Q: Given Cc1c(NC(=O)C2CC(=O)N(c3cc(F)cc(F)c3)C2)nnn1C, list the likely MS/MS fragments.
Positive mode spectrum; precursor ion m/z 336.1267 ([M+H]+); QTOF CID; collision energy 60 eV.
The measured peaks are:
'85.0763' '10';
'95.0294' '16';
'95.0608' '5';
'113.0201' '22';
'113.0712' '20';
'113.0820' '9';
'114.0279' '45';
'115.0355' '28';
'125.0716' '5';
'128.0304' '5';
'140.0319' '15';
'142.0467' '100';
'153.0389' '16';
'166.0476' '6';
'168.0623' '8';
'196.0580' '6'
